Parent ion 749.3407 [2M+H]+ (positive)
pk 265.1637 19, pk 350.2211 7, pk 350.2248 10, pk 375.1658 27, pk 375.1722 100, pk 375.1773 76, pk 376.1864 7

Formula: C20H26N2O3S
Precursor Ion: C40H53N4O6S2+
Instrument: Bruker timsTOF Pro 2
Collision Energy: 20 eV
Ccs: 277.0
